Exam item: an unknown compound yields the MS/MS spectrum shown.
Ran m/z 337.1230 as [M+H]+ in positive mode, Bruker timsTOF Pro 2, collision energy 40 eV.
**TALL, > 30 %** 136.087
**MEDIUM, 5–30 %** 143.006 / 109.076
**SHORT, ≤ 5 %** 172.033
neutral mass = 336.1153
precursor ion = C16H19ClFN4O+
fragments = 143.006 C7H5ClF+; 136.087 C7H10N3+; 109.076 C6H9N2+
formula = C16H18ClFN4O
rdbe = 9
groups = amide, secondary amine, benzene ring, pyrazole, aryl fluoride, aryl chloride
smiles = c12c(cnn1C)C(C(=O)N(C)Cc1ccc(F)cc1Cl)NCC2
name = N-[(2-chloro-4-fluorophenyl)methyl]-N,1-dimethyl-1H,4H,5H,6H,7H-pyrazolo[4,3-c]pyridine-4-carboxamide
